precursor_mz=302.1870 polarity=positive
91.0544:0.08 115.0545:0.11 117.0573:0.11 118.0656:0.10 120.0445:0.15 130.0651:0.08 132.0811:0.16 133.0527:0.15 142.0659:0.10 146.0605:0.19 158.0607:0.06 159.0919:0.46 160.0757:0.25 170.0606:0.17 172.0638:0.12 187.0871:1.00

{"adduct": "[M+H]+", "neutral_mass": "301.1790", "formula": "C17H23N3O2", "rdbe": "8", "smiles": "c1(-n2nccc2CNCC2(CC)COC2)ccccc1OC", "name": "[(3-ethyloxetan-3-yl)methyl]({[1-(2-methoxyphenyl)-1H-pyrazol-5-yl]methyl})amine", "instrument": "Bruker timsTOF Pro 2", "collision_energy": "40 eV", "ccs": "170.2"}
